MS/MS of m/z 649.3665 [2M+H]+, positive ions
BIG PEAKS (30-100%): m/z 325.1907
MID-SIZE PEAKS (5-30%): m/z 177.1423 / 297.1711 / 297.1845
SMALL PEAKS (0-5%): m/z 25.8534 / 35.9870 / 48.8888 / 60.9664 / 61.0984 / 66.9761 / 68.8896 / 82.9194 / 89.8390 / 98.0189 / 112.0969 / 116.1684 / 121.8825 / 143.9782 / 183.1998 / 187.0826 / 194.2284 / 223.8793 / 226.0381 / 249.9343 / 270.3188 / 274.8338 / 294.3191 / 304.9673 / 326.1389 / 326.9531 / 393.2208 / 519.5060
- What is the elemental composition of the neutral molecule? C16H20N8
- Formula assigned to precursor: C32H41N16+
- Major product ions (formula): 325.1907 C16H21N8+
- Connectivity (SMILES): CC1(C)CN(c2nccn3nnnc23)C1c1nccn1CC1CC1
- Instrument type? Bruker timsTOF Pro 2
- Collision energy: 20 eV
- CCS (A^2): 232.6
